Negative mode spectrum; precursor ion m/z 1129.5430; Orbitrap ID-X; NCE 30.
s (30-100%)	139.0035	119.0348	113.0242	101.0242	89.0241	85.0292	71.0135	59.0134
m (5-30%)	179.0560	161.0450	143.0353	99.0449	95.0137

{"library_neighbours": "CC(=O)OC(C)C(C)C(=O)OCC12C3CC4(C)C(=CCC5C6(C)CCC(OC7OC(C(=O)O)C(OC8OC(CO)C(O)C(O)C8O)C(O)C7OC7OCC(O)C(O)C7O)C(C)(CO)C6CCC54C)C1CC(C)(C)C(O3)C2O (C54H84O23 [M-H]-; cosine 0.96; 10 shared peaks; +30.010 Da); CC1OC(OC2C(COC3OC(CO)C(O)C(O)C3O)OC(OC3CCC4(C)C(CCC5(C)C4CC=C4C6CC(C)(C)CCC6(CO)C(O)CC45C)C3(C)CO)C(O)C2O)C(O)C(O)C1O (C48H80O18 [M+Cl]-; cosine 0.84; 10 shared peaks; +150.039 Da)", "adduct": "[M-H]-", "formula": "C55H86O24", "fragments": "119.0348 C4H7O4-; 113.0242 C5H5O3-; 101.0242 C4H5O3-; 99.0449 C5H7O2-; 89.0241 C3H5O3-; 85.0292 C4H5O2-; 71.0135 C3H3O2-; 59.0134 C2H3O2-", "diagnostic_ions": "113.0242 = hexuronic-acid or hexose ring fragment; 59.0134 = acetate or sugar cross-ring ion", "class": "Prenol lipids / Terpene glycosides", "groups": "carboxylic acid, ester, alcohol, glycoside", "smiles": "CC=C(C)C(=O)OC1C(O)C2(COC(C)=O)C(O)CC3(C)C(=CCC4C5(C)CCC(OC6OC(C(=O)O)C(OC7OC(CO)C(O)C(O)C7O)C(O)C6OC6OC(CO)C(O)C(O)C6O)C(C)(CO)C5CCC43C)C2CC1(C)C", "main_genus": "Aesculus"}
